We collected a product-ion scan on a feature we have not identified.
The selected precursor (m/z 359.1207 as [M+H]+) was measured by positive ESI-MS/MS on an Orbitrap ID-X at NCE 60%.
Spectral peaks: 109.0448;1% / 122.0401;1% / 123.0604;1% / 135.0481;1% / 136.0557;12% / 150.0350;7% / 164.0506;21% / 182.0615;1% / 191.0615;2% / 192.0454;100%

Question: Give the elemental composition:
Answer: C19H16F2N2O3
Question: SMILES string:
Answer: O=C1CCc2cc(C(=O)N3CCOc4cccc(F)c4C3)c(F)cc2N1
Question: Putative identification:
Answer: 7-fluoro-6-(6-fluoro-2,3,4,5-tetrahydro-1,4-benzoxazepine-4-carbonyl)-1,2,3,4-tetrahydroquinolin-2-one
